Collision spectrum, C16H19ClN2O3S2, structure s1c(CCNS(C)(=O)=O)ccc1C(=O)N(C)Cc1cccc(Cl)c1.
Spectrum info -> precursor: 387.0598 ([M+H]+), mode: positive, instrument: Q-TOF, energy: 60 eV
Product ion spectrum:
89.0392|0.13 (C7H5+); 98.9999|0.07; 111.0271|0.03 (C6H7S+); 125.0157|1.00 (C7H6Cl+); 137.0063|0.13 (C7H5OS+)
